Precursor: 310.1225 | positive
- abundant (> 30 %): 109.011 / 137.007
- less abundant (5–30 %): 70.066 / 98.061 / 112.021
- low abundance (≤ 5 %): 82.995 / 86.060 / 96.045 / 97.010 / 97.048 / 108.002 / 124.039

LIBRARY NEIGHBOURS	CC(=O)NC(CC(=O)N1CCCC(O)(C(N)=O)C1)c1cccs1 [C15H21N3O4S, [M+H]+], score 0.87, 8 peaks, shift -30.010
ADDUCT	[M+H]+
CANDIDATE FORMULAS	C22H15NO (-0.5 ppm), C12H13F2N7O (+0.8 ppm), C14H19N3O3S (+1.7 ppm), C14H16FN3O4 (+8.9 ppm); 38 CHNOPSFCl formulas within 10 ppm
FORMULA	C14H19N3O3S
FRAGMENTS	137.007 C7H5OS+; 112.021 C5H6NS+; 109.011 C6H5S+; 98.061 C5H8NO+; 70.066 C4H8N+
DIAGNOSTIC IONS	70.066 = pyrrolinium (proline/pyrrolidine immonium)
GROUPS	amide; pyrrolidine; thiophene
SMILES	s1cccc1C(CC(=O)N1CCC(C(N)=O)C1)NC(C)=O
NAME	1-[3-acetamido-3-(thiophen-2-yl)propanoyl]pyrrolidine-3-carboxamide
INSTRUMENT	Bruker timsTOF Pro 2
COLLISION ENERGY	60 eV
CCS	255.2
